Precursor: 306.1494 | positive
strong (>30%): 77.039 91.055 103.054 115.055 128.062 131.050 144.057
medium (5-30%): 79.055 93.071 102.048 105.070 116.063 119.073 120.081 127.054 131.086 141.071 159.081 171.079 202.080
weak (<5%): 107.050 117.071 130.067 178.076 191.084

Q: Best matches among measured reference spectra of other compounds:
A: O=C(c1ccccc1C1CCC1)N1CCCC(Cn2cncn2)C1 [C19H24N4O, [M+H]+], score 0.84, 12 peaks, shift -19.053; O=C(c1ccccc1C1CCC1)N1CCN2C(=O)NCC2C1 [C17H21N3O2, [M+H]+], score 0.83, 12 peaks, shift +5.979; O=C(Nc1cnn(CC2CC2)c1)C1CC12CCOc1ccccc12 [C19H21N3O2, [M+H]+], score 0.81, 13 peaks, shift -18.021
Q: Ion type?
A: [M+H-CH3OH]+
Q: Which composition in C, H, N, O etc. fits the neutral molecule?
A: C21H23NO3
Q: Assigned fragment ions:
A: 131.050 C9H7O+, 128.062 C10H8+, 103.054 C8H7+, 91.055 C7H7+, 77.039 C6H5+
Q: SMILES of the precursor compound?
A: COCc1cccc(CC(=O)NC(C)c2oc3ccccc3c2C)c1
Q: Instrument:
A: Bruker timsTOF Pro 2
Q: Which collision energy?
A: 60 eV
Q: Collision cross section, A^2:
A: 165.4
